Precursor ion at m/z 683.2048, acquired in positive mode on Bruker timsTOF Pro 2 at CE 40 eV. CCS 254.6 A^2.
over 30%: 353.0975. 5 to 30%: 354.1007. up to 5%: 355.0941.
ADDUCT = [2M+Na]+
FORMULA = C14H22N2O3S2
